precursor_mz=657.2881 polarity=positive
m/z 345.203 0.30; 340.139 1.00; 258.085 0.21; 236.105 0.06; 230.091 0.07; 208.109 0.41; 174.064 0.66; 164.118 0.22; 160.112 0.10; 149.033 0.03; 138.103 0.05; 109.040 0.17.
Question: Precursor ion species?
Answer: [2M+Na]+
Question: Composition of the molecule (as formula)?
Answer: C15H19N5O3
Question: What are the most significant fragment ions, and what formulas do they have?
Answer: 340.139 C15H19N5NaO3+, 174.064 C7H9N3NaO+, 164.118 C9H14N3+, 149.033 C5H6N2NaO2+, 138.103 C7H12N3+, 109.040 C5H5N2O+
Question: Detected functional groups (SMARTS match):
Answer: amide; morpholine; imidazole
Question: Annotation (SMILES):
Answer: C1CN(C(=O)c2cn(C)cn2)C(c2nc(C3CC3)no2)C(C)O1
Question: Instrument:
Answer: Bruker timsTOF Pro 2
Question: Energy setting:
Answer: 60 eV
Question: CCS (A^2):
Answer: 254.3
